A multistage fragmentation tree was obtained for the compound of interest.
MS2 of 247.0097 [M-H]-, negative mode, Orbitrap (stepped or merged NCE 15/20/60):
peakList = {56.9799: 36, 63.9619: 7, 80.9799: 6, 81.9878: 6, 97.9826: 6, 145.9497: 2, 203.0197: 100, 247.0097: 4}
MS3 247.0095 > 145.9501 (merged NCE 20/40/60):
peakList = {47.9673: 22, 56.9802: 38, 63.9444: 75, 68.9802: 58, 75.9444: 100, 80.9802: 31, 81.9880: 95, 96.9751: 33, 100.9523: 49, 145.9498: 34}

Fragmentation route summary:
C9H11O4S2- -(C5H9O2)-> C4H2O2S2-
- what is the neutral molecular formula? C9H12O4S2
- Canonical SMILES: C(=O)(O)c1ccc(S(=O)(=O)C(C)(C)C)s1
